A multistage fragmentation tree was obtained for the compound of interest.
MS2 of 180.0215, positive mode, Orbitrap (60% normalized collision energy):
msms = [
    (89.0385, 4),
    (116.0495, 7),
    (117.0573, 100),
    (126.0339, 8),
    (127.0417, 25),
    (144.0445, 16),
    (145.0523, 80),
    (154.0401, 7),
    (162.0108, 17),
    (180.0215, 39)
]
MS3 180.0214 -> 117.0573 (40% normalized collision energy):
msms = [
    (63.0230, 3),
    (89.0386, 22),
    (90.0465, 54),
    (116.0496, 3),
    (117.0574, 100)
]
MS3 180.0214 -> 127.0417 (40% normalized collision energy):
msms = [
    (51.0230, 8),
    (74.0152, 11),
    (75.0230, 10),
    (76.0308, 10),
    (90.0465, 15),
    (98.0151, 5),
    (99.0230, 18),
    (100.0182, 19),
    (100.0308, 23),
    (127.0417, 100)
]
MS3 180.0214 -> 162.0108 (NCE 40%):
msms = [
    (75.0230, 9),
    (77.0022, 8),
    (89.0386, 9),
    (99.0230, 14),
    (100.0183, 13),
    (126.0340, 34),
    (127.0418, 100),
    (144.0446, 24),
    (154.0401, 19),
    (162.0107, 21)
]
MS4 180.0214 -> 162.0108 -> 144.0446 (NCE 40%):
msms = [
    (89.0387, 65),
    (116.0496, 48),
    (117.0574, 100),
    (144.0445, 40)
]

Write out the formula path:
C9H7ClNO+ -(CClO)-> C8H7N+
C9H7ClNO+ -(ClH2O)-> C9H5N+
C9H7ClNO+ -(H2O)-> C9H5ClN+
{"adduct": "[M+H]+", "formula": "C9H6ClNO", "smiles": "Oc1ccc(Cl)c2cccnc12", "name": "5-CHLORO-8-HYDROXYQUINOLINE"}
